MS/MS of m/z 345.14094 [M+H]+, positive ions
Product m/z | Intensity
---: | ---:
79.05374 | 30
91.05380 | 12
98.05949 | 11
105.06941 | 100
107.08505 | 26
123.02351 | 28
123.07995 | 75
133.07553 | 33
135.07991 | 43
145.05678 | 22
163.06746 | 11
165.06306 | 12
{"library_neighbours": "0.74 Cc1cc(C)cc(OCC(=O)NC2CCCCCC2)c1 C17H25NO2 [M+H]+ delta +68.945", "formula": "C16H19F3N2O3", "fragments": "135.07991 C9H11O+, 123.07995 C8H11O+, 107.08505 C8H11+, 105.06941 C8H9+, 79.05374 C6H7+", "smiles": "CCC1=NN(C(=O)COc2cc(C)cc(C)c2)C(O)(C(F)(F)F)C1", "name": "1-[(3,5-dimethylphenoxy)acetyl]-3-ethyl-5-(trifluoromethyl)-4,5-dihydro-1H-pyrazol-5-ol", "instrument": "Orbitrap ID-X", "collision_energy": "60% (normalized)"}
